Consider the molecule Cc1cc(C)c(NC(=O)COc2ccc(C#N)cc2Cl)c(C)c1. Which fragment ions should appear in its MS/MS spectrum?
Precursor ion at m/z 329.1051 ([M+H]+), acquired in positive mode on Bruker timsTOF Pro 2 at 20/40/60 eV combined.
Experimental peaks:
strong (>30%): 134.097 [C9H12N+]
medium (5-30%): 91.055 120.081 [C8H10N+] 133.089 [C9H11N+] 148.113 [C10H14N+] 161.084 162.091 [C10H12NO+] 176.108 [C11H14NO+] 177.115 329.106 [C18H18ClN2O2+]
weak (<5%): 107.086 [C8H11+] 119.073 [C8H9N+] 119.086 [C9H11+] 132.082 [C9H10N+] 133.102 147.068
Collision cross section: 181.3
